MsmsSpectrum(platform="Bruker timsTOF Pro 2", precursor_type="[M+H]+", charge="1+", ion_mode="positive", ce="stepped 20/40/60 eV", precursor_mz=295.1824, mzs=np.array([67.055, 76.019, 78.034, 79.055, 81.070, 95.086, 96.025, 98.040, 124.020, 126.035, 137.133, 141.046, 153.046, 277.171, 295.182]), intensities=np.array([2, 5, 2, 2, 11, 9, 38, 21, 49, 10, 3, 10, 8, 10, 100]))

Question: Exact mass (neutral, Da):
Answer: 294.1744
Question: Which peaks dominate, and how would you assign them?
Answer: 277.171 C16H22FN2O+; 141.046 C6H6FN2O+; 126.035 C6H5FNO+; 124.020 C6H3FNO+; 98.040 C5H5FN+; 96.025 C5H3FN+; 95.086 C7H11+; 81.070 C6H9+
Question: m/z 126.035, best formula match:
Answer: C6H5FNO+
Question: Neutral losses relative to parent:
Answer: H2O (water) to 277.171
Question: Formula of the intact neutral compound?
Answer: C16H23FN2O2
Question: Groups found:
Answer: amide; alcohol; pyridine; aryl fluoride
Question: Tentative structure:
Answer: O=C(NCC(CO)CC1CCCCC1)c1cncc(F)c1
Question: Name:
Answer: N-[2-(cyclohexylmethyl)-3-hydroxypropyl]-5-fluoropyridine-3-carboxamide
